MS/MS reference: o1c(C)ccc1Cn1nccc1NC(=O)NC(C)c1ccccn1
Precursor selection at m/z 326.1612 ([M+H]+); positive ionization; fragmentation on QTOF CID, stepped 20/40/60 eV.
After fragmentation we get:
232.120 9 C11H14N5O+
149.072 9 C8H9N2O+
123.092 31 C7H11N2+
110.035 5 C4H4N3O+
106.066 38 C7H8N+
95.050 100 C6H7O+
78.034 4 C5H4N+
Ion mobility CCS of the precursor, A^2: 175.1
